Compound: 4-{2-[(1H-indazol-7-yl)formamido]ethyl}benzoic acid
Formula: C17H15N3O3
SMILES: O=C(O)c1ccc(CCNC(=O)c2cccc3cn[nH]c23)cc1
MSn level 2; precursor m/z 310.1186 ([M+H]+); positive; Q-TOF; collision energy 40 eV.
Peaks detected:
peak_mz: 90.034 117.045 131.050 145.041
int: 79 240 74 999
CCS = 163.3
